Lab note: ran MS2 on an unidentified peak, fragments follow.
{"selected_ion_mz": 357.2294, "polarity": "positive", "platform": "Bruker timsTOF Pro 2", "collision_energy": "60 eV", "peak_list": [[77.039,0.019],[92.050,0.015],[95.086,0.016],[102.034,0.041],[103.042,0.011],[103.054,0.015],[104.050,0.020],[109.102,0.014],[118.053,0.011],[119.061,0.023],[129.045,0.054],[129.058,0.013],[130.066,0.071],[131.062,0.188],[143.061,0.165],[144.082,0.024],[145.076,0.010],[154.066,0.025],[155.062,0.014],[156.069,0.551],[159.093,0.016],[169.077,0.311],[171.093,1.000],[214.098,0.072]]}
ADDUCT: [M+H]+
PRECURSOR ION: C20H29N4O2+
FORMULA: C20H28N4O2
GROUPS: alcohol; urea; benzene ring; imidazole
SMILES: CC1(CNC(=O)NCc2nc3ccccc3n2C2CC2)CCCCC1O
